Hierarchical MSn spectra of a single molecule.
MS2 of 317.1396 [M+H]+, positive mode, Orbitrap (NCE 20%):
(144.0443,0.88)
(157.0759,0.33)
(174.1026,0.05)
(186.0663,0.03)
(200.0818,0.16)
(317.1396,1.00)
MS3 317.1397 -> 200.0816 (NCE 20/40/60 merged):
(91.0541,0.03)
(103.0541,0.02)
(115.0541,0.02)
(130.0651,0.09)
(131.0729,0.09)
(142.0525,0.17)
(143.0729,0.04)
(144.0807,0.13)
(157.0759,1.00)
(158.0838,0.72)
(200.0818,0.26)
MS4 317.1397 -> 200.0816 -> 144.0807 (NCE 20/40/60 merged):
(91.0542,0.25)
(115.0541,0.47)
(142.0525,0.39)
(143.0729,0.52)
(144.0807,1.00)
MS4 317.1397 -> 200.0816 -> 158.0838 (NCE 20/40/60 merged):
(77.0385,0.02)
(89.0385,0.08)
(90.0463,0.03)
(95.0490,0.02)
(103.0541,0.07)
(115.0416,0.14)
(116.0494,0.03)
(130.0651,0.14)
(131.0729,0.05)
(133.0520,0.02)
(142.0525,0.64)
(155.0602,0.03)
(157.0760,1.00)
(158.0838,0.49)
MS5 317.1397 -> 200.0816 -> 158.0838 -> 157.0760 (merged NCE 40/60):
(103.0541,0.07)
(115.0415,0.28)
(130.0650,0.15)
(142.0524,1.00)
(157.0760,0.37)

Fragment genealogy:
C19H17N4O+ -(C8H7N)-> C11H10N3O+ -(CN2O)-> C10H10N+
C19H17N4O+ -(C8H7N)-> C11H10N3O+ -(CNO)-> C10H10N2+ -(H)-> C10H9N2+
Question: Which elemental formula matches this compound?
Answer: C19H16N4O
Question: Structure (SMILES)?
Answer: Cn1cc(C=NNC(=O)c2cccc3cc[nH]c23)c2ccccc21
